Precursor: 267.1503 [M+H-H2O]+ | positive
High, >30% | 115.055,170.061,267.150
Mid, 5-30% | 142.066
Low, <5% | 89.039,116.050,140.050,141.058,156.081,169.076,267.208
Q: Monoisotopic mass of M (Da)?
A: 284.1525
Q: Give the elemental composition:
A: C17H20N2O2
Q: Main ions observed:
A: 170.061 C11H8NO+; 142.066 C10H8N+
Q: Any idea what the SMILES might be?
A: Cc1ccc2cccc(C(=O)N3CCCCC3CO)c2n1
Q: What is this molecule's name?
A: [1-(2-methylquinoline-8-carbonyl)piperidin-2-yl]methanol
Q: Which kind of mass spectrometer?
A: Bruker timsTOF Pro 2
Q: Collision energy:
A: stepped 20/40/60 eV
Q: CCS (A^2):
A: 165.6
